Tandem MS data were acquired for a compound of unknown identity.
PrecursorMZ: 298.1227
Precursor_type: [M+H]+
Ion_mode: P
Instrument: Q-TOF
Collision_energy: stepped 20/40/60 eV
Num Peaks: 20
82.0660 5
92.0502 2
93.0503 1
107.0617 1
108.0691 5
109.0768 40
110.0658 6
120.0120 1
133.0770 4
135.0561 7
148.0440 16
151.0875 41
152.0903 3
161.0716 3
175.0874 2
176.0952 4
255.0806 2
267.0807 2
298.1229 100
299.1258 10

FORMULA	C13H19N3O3S
NAME	2-(4-methyl-1,1-dioxo-1lambda6-thiomorpholin-3-yl)-N-(2-methylpyridin-3-yl)acetamide
SMILES	Cc1ncccc1NC(=O)CC1CS(=O)(=O)CCN1C
